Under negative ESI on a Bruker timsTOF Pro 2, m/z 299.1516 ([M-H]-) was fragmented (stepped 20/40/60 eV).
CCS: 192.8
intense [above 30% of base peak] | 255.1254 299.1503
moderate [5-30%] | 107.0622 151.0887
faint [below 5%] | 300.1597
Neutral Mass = 300.1586
Precursor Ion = C16H19N4O2-
Fragments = 255.1254 C14H15N4O-, 151.0887 C8H11N2O-, 107.0622 C6H7N2-
Formula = C16H20N4O2
Rdbe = 9
Groups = amide, pyridine, pyrazole
Smiles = Cc1ccc(CNC(=O)c2n[nH]c3c2CC(C)OC3C)nc1
